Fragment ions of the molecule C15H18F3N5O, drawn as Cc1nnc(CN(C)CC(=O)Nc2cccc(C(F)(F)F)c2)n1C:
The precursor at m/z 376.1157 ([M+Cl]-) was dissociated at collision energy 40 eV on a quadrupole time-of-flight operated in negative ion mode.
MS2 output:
340.1402 (0.37) = C15H17F3N5O-
231.0754 (0.08) = C10H10F3N2O-
200.0331 (0.10) = C9H5F3NO-
160.0379 (1.00) = C7H5F3N-
95.0504 (0.05)
